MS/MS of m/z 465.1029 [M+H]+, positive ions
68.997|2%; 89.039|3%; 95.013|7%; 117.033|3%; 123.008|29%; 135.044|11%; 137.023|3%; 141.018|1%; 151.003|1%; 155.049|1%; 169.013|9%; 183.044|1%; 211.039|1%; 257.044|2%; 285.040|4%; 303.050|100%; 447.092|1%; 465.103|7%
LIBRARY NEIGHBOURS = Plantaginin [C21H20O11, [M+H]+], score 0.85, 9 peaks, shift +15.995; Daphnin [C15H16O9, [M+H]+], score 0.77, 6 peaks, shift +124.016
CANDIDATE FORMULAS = C21H20O12 (+0.3 ppm), C16H19F6N2O5P (+4.4 ppm), C11H18F6N4O9 (-4.7 ppm); 206 CHNOPSFCl formulas within 5 ppm
FORMULA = C21H20O12
CLASS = Flavonoids
NAME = 6-Hydroxyluteolin 7-glucoside
SMILES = O=c1cc(-c2ccc(O)c(O)c2)oc2cc(OC3OC(CO)C(O)C(O)C3O)c(O)c(O)c12
REPORTED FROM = Globularia alypum, Salvia rosmarinus, Salvia officinalis
INSTRUMENT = Orbitrap ID-X, MSn scans merged into one pseudo-MS2
COLLISION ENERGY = stepped or merged NCE 15/20/40/60
